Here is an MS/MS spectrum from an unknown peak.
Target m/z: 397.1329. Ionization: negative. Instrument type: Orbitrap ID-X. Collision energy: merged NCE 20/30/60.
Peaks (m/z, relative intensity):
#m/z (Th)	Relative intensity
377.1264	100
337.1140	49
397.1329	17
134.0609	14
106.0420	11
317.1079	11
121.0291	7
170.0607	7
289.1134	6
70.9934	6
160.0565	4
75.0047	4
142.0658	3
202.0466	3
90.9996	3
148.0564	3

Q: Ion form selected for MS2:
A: [M-H]-
Q: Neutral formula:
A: C20H19F5N2O
Q: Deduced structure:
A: Fc1ccc2c(CCNCc3cccc(OCC(F)(F)C(F)F)c3)c[nH]c2c1
Q: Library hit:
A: Idalopirdine
